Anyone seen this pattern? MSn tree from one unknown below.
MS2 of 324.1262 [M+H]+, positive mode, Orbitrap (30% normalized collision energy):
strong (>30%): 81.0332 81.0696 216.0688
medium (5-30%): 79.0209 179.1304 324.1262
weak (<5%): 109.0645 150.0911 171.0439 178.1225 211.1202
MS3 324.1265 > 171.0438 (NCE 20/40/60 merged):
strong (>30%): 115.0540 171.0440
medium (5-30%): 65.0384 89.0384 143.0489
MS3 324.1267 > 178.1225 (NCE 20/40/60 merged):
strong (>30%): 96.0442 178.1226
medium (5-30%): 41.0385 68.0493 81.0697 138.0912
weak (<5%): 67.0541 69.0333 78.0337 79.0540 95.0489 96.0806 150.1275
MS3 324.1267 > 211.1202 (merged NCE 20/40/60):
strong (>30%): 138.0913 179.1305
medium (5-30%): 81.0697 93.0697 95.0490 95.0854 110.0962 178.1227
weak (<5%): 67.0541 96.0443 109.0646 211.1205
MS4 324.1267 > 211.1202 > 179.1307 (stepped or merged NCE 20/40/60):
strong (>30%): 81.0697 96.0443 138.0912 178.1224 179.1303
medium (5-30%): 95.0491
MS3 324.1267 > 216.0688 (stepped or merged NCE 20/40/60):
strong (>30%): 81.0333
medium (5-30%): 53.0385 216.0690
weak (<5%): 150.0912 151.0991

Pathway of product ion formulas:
C16H22NO4S+ -(C5H6O3S)-> C11H16NO+
C16H22NO4S+ -(C7H8O)-> C9H14NO3S+
{"formula": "C16H21NO4S", "smiles": "O=C(C1CC=CCC1)N1CCC(S(=O)(=O)Cc2ccco2)C1"}
